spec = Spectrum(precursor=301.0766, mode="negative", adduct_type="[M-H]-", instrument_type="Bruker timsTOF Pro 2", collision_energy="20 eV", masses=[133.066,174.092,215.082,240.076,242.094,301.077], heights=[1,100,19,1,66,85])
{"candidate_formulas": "C14H14N4O2S (+0.4 ppm), C8H20Cl2N6S (-2.8 ppm), C13H19ClN2O2S (-5.6 ppm), C9H20FN2O4PS (-8.8 ppm), C10H10N10S (+9.3 ppm); 52 CHNOPSFCl formulas within 10 ppm", "formula": "C14H14N4O2S", "fragments": "215.082 C12H11N2O2-, 174.092 C11H12NO-", "smiles": "CC(c1cc2ccccc2o1)N(C)C(=O)Nc1nncs1"}
